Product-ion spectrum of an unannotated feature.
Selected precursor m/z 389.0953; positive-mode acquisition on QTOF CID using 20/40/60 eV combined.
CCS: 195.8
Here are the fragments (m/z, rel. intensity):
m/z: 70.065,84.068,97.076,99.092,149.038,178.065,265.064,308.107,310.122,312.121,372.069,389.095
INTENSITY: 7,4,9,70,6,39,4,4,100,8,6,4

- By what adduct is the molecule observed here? [M+H]+
- Neutral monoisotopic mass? 388.0875
- Which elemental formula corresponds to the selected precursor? C14H21N4O5S2+
- Which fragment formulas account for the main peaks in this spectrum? 372.069 C14H18N3O5S2+, 310.122 C14H20N3O3S+, 308.107 C14H18N3O3S+, 149.038 C4H9N2O2S+, 99.092 C5H11N2+, 97.076 C5H9N2+, 84.068 C4H8N2+, 70.065 C4H8N+
- m/z 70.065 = C4H8N+
- What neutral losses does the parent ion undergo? H3N (ammonia) to 372.069
- Anyone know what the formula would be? C14H20N4O5S2
- Double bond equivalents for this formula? 7
- Functional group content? sulfone; tertiary amine; sulfonamide; benzene ring; piperazine
- Assigned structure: CCS(=O)(=O)c1ccc2oc(CN3CCN(S(N)(=O)=O)CC3)nc2c1
